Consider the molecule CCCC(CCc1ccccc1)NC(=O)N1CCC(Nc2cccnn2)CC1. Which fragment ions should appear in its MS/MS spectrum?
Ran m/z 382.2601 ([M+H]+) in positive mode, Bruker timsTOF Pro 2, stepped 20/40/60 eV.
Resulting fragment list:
peaks = {82.0651: (3, "C5H8N+"), 84.0810: (14, "C5H10N+"), 91.0545: (5, "C7H7+"), 96.0557: (36, "C4H6N3+"), 108.0558: (3, "C5H6N3+"), 122.0351: 3, 134.0720: (7, "C7H8N3+"), 162.1030: (9, "C9H12N3+"), 179.1299: (55, "C9H15N4+"), 205.1092: (53, "C10H13N4O+"), 222.1353: (4, "C10H16N5O+"), 382.2606: (100, "C22H32N5O+")}
